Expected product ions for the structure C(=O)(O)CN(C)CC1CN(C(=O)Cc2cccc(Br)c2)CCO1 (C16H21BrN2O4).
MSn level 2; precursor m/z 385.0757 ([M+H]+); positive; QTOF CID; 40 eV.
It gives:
70.066(4%); 74.060(18%); 80.051(3%); 82.065(6%); 84.081(7%); 100.076(69%); 102.055(34%); 128.071(100%); 146.081(5%); 161.127(2%); 168.965(37%); 189.123(22%); 298.025(2%); 341.066(2%); 385.082(2%)
Ion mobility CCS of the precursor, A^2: 173.6
